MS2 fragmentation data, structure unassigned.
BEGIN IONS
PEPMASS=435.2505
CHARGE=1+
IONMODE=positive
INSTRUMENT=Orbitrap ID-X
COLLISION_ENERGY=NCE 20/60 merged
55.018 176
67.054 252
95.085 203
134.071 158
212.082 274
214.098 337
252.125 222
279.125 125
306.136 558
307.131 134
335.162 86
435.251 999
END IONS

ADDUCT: [M+H]+
FORMULA: C24H30N6O2
SMILES: c1(Nc2cc(N3CCCCC3CCO)nc3c(CC)cnn23)cccc(NC(=O)C=C)c1
NAME: CDK12-IN-E9
